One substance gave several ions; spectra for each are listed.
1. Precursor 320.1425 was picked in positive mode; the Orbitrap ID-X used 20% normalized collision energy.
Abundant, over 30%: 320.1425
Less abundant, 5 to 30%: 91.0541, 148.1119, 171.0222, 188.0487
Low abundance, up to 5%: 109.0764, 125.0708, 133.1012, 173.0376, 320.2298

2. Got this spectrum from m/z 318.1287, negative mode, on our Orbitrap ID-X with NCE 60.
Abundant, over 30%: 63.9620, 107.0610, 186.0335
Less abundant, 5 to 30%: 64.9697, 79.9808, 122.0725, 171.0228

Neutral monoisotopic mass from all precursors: 319.1352 from 320.1425 as [M+H]+; 319.1360 from 318.1287 as [M-H]-.
Composition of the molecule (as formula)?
C16H21N3O2S
Give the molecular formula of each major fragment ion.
from the [M+H]+ precursor, 188.0487 C6H10N3O2S+, 171.0222 C6H7N2O2S+, 148.1119 C10H14N+, 91.0541 C7H7+
Annotation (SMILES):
Cc1cc(S(=O)(=O)NC(C)CCc2ccccc2)cnc1N
